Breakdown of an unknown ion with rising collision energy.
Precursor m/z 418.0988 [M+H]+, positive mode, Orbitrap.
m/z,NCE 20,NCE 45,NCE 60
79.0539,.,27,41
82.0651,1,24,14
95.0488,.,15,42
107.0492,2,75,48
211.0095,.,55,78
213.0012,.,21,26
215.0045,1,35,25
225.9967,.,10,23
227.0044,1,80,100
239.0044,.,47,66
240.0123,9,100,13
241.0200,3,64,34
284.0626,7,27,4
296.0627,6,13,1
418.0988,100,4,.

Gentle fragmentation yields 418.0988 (C20H21ClN3O3S+) as the main ion, while stronger fragmentation makes 227.0044 (C9H8ClN2OS+) the main ion.
1. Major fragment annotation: 296.0627 C13H15ClN3OS+, 284.0626 C12H15ClN3OS+, 241.0200 C10H10ClN2OS+, 239.0044 C10H8ClN2OS+, 227.0044 C9H8ClN2OS+, 215.0045 C8H8ClN2OS+, 211.0095 C9H8ClN2S+, 107.0492 C7H7O+
2. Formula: C20H20ClN3O3S
3. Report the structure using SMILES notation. COc1ccc(Cl)c2sc(N3CCN(C(=O)COc4ccccc4)CC3)nc12
